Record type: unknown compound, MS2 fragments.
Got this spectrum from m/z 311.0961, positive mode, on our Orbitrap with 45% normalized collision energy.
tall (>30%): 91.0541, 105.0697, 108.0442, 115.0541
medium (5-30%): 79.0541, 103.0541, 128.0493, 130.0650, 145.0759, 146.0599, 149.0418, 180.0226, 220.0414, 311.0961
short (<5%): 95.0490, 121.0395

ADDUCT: [M+H]+
FORMULA: C16H14N4OS
SMILES: Cc1occc1-c1nnc2sc(CCc3ccccc3)nn12
NAME: 3-(2-methyl-3-furyl)-6-(2-phenylethyl)[1,2,4]triazolo[3,4-b][1,3,4]thiadiazole
